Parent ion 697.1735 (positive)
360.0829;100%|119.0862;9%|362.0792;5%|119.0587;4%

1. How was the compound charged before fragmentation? [2M+Na]+
2. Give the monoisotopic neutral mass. 337.0919
3. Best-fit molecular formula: C15H19N3O2S2
4. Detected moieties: sulfone, benzene ring, pyrrolidine
5. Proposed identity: 2-[(3,5-dimethylphenyl)methanesulfonyl]-5-(pyrrolidin-1-yl)-1,3,4-thiadiazole
6. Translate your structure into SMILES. O=S(=O)(Cc1cc(C)cc(C)c1)c1nnc(N2CCCC2)s1
7. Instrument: Bruker timsTOF Pro 2
8. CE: stepped 20/40/60 eV
9. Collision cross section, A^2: 250.1
